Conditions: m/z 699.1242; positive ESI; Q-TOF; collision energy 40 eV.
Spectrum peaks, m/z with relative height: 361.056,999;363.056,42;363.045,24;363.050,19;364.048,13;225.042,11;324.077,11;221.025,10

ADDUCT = [2M+Na]+
FORMULA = C14H15FN4OS2
NAME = 2-{[5-(cyclopropylamino)-1,3,4-thiadiazol-2-yl]sulfanyl}-N-[(4-fluorophenyl)methyl]acetamide
SMILES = O=C(CSc1nnc(NC2CC2)s1)NCc1ccc(F)cc1
